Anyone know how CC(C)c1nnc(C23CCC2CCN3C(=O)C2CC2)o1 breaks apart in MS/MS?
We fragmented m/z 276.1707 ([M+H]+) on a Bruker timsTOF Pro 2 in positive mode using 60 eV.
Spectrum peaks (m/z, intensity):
67.0422 = 4.5 [C4H5N+]; 67.0542 = 3.5 [C5H7+]; 68.0493 = 4.7 [C4H6N+]; 69.0336 = 14.2 [C4H5O+]; 69.0704 = 3.2 [C5H9+]; 77.0385 = 10.2 [C6H5+]; 79.0542 = 8.9 [C6H7+]; 80.0500 = 11.1 [C5H6N+]; 81.0572 = 14.3 [C5H7N+]; 82.0649 = 36.0 [C5H8N+]; 94.0654 = 11.5 [C6H8N+]; 96.0809 = 100.0 [C6H10N+]; 108.0818 = 2.8 [C7H10N+]; 113.0712 = 4.2 [C5H9N2O+]; 121.0754 = 5.8 [C7H9N2+]; 138.1026 = 12.0 [C7H12N3+].
Collision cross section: 165.0
